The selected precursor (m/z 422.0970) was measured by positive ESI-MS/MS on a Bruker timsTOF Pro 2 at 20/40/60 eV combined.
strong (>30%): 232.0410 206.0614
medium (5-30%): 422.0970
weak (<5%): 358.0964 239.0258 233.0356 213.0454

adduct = [M+Na]+
neutral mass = 399.1075
formula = C20H21N3O2S2
fragments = 232.0410 C10H11NNaO2S+, 206.0614 C9H13NNaOS+
smiles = Cc1ccccc1-c1cnc(NC(=O)NC(CS(C)=O)c2ccccc2)s1
